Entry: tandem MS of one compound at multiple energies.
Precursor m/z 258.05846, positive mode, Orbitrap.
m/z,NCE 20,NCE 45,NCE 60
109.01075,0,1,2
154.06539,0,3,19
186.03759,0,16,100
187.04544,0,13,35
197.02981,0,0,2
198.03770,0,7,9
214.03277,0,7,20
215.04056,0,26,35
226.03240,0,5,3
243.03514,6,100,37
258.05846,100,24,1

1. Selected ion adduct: [M+H]+
2. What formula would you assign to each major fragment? 243.03514 C13H9NO2S+, 215.04056 C12H9NOS+, 214.03277 C12H8NOS+
3. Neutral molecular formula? C14H11NO2S
4. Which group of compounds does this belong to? Phenols / Methoxyphenols
5. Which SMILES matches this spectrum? COc1cc(-c2nc3ccccc3s2)ccc1O
